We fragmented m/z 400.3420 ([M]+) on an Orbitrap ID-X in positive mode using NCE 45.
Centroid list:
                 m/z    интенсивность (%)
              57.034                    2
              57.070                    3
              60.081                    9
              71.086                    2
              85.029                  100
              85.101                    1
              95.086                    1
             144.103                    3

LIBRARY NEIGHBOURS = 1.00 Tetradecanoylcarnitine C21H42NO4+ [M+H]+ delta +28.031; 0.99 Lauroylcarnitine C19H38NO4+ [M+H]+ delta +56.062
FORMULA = C23H46NO4+
CLASS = Lipids and lipid-like molecules > Fatty Acyls > Fatty acid esters
NP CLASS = Fatty acids / Fatty esters
NAME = Palmitoylcarnitine
SMILES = CCCCCCCCCCCCCCCC(=O)OC(CC(=O)O)C[N+](C)(C)C
MAIN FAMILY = Hominidae
